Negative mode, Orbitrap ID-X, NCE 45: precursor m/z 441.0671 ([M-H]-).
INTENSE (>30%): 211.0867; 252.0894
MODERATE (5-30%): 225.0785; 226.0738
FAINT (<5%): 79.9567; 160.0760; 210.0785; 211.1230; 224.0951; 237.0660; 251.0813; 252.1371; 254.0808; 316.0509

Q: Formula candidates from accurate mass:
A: C22H19ClN2O4S (-2.3 ppm), C15H24ClN2O7PS (+3.0 ppm), C14H18Cl2F6N4O (-4.1 ppm), C18H29Cl2O2PS2 (+4.6 ppm), C19H20ClFN2O5S (-4.9 ppm); 177 CHNOPSFCl formulas within 5 ppm
Q: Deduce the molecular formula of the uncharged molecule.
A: C22H19ClN2O4S
Q: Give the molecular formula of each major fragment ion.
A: 252.0894 C15H12N2O2-; 237.0660 C14H9N2O2-; 211.0867 C13H11N2O-
Q: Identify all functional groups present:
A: lactam, aniline nitrogen, sulfonamide, benzene ring, aryl chloride
Q: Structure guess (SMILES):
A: Cc1ccc2c(c1)N(C)C(=O)c1cc(NS(=O)(=O)Cc3ccccc3Cl)ccc1O2
